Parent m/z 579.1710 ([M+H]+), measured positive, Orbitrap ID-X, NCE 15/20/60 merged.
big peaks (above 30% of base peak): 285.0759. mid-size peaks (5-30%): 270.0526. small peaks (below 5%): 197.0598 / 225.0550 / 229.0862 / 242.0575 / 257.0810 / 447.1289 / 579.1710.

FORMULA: C27H30O14
FRAGMENTS: 285.0759 C16H13O5+; 270.0526 C15H10O5+; 225.0550 C14H9O3+
RDBE: 13
CLASS: Phenylpropanoids and polyketides / Isoflavonoids
GROUPS: phenol, alcohol, methoxy, glycoside, benzene ring
SMILES: COc1cc2c(=O)c(-c3ccc(O)cc3)coc2cc1OC1OC(COC2OCC(O)C(O)C2O)C(O)C(O)C1O
NAME: 6''-O-xylosyl-glycitin
